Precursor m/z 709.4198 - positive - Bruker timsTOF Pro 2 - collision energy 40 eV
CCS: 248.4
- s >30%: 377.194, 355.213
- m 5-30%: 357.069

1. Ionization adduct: [2M+H]+
2. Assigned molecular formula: C20H26N4O2
